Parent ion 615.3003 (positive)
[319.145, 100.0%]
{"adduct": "[2M+Na]+", "formula": "C15H24N2O2S", "instrument": "Bruker timsTOF Pro 2", "collision_energy": "20 eV", "ccs": "244.9"}
